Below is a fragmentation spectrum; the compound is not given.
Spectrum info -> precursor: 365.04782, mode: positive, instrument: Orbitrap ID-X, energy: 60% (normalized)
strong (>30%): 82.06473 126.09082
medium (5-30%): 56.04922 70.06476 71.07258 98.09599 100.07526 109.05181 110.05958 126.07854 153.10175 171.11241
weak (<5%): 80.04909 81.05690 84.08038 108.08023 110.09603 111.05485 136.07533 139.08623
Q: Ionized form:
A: [M+H]+
Q: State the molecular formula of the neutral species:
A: C14H18Cl2N2O3S
Q: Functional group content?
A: amide; alcohol; tertiary amine; benzene ring; piperidine; aryl chloride
Q: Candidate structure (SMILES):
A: NC(=O)C1(O)CCCN(CC[S+]([O-])c2cc(Cl)ccc2Cl)C1
